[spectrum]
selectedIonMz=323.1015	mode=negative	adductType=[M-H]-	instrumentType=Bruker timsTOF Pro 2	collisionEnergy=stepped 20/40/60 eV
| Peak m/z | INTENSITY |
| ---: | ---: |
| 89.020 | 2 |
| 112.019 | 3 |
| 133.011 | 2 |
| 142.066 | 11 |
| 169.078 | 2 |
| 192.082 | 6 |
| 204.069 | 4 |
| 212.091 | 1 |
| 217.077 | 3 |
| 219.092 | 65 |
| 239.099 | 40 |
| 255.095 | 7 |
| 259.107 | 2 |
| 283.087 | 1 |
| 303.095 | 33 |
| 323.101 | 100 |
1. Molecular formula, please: C16H15F3N2O2
2. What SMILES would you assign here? O=C(O)C1CN(Cc2cccc3cccnc23)CC1C(F)(F)F
